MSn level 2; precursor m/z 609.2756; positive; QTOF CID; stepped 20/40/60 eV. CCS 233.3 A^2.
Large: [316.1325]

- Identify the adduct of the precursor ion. [2M+Na]+
- Formula: C16H20FNO3
- Give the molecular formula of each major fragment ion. 316.1325 C16H20FNNaO3+
